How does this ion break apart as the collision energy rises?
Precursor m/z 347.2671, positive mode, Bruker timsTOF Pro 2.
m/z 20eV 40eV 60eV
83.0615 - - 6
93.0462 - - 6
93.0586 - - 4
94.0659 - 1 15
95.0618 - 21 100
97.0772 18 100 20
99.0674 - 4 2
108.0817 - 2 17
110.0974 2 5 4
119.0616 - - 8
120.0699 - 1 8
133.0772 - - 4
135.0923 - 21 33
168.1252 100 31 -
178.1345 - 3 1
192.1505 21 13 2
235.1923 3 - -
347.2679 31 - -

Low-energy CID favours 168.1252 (C7H14N5+), whereas high-energy CID favours 95.0618 (C5H7N2+).
- Which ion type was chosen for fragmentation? [M+H]+
- Main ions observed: 192.1505 C11H18N3+, 168.1252 C7H14N5+, 135.0923 C8H11N2+, 108.0817 C7H10N+, 97.0772 C5H9N2+, 95.0618 C5H7N2+, 94.0659 C6H8N+
- What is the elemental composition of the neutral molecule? C17H30N8
- Structure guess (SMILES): c1c(C2C(CN(C)Cc3nnnn3CCC)CCCN2C)cnn1C
